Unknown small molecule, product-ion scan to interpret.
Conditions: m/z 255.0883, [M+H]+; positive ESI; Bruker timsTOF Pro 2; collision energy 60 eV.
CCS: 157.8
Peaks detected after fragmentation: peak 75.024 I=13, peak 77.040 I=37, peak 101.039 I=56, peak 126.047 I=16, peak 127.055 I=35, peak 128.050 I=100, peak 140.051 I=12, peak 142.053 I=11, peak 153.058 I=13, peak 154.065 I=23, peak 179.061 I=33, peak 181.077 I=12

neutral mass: 254.0804
precursor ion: C13H11N4O2+
fragments: 128.050 C9H6N+; 77.040 C6H5+
diagnostic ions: 77.040 = phenyl
formula: C13H10N4O2
rdbe: 11
groups: carboxylic acid, benzene ring, pyridine
smiles: n1nn(-c2ccc3ncccc3c2)c(C)c1C(=O)O
name: 5-methyl-1-(quinolin-6-yl)-1H-1,2,3-triazole-4-carboxylic acid
